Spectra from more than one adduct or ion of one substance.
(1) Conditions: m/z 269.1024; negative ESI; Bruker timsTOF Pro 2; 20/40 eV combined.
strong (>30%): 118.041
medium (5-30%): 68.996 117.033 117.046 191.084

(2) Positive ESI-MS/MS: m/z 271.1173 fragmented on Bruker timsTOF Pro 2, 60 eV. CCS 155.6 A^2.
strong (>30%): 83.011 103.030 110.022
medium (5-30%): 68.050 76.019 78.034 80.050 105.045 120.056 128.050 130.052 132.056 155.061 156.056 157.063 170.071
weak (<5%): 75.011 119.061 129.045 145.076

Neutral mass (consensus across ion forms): 270.1097 from 269.1024 as [M-H]-; 270.1100 from 271.1173 as [M+H]+
formula: C12H13F3N4
fragments: from the [M-H]- precursor, 118.041 C6H4N3-, 117.046 C7H5N2-, 117.033 C6H3N3-, 68.996 CF3-
smiles: N#Cc1cccnc1NC1CC(NCC(F)(F)F)C1
name: 2-({3-[(2,2,2-trifluoroethyl)amino]cyclobutyl}amino)pyridine-3-carbonitrile
